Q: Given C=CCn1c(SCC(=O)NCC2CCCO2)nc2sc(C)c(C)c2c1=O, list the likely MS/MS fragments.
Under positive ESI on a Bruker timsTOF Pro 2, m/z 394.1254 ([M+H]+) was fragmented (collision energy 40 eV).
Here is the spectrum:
[166.033,1.00], [194.028,0.45], [252.002,0.10] C10H8N2O2S2+, [253.007,0.07], [293.041,0.44] C13H13N2O2S2+
CCS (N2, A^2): 197.8
